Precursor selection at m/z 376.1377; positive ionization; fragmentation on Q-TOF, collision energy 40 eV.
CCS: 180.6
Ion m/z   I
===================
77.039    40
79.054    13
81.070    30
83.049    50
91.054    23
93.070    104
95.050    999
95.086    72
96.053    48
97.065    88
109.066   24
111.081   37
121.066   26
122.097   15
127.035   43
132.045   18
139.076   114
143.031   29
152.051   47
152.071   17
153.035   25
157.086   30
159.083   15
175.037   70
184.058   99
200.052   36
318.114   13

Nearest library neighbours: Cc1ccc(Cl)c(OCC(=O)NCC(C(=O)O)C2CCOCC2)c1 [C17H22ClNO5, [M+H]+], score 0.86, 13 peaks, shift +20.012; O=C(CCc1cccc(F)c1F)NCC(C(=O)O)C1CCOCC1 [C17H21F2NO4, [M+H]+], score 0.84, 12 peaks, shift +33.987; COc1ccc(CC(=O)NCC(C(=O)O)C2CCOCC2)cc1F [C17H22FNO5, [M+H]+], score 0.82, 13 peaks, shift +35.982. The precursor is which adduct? [M+H]+. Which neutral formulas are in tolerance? C18H24F3NS2 (+0.5 ppm), C17H20F3NO5 (+2.8 ppm), C14H25Cl2F2N3O2 (+3.3 ppm), C15H22F5NO2S (+3.4 ppm), C10H23FN5O7P (-4.0 ppm); 97 CHNOPSFCl formulas within 10 ppm. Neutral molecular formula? C17H20F3NO5. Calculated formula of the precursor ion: C17H21F3NO5+. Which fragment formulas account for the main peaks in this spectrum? 139.076 C8H11O2+; 97.065 C6H9O+; 95.086 C7H11+; 95.050 C6H7O+; 93.070 C7H9+. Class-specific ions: 77.039 = phenyl. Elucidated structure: C1COCCC1C(CNC(=O)COc1ccccc1C(F)(F)F)C(=O)O.
